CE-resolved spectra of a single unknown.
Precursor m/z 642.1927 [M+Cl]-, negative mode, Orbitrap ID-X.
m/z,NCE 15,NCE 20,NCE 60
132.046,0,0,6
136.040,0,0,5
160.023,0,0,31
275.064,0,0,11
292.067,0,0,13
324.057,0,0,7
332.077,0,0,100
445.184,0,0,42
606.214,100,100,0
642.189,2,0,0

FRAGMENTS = 606.214 C32H31F3N5O2S-, 160.023 C9H6NS-
FORMULA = C32H32F3N5O2S
CLASS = Benzenoids > Benzene and substituted derivatives > Anilides
SMILES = N(C(=O)c1cncc(-c2cccs2)c1)c1cc(C(=O)Nc2ccc(CN3CCN(CC)CC3)c(C(F)(F)F)c2)ccc1C
NAME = ALW-II-41-27
